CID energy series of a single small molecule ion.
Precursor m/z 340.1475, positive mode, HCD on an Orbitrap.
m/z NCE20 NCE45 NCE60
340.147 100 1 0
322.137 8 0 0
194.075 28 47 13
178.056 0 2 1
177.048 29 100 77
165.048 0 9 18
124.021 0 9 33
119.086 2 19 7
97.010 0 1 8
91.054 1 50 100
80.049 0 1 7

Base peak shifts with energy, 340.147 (C19H22N3OS+) first, then 91.054 (C7H7+) at the top of the ramp.
- Precursor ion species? [M+H]+
- Main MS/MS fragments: 194.075 C9H12N3S+, 177.048 C9H9N2S+, 165.048 C8H9N2S+, 119.086 C9H11+, 91.054 C7H7+
- What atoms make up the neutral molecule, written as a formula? C19H21N3OS
- Assigned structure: C(CNC(=O)C(CC)c1ccccc1)c1ncc(-c2cccs2)[nH]1
